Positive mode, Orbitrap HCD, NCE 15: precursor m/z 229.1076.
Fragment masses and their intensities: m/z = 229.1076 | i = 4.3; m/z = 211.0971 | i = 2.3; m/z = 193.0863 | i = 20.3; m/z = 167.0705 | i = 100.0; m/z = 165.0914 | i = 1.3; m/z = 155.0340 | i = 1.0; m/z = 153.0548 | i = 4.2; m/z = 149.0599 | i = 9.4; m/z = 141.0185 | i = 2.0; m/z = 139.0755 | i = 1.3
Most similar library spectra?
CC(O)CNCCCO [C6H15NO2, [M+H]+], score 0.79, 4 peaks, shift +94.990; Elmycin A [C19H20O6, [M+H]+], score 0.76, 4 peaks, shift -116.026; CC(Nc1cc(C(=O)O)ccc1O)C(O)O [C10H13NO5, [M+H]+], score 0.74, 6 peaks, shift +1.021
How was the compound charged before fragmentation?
[M+H]+
Elemental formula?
C11H16O5
Natural-product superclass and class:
Polyketides / Cyclic polyketides / 2-pyrone derivatives
Can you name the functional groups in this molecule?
alcohol; methoxy
Deduced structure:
COc1cc(=O)oc(C(C)C(C)O)c1CO
Proper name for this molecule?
(7S,8R)-(-)-Chlamydospordiol
What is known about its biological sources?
Gibberella tricincta
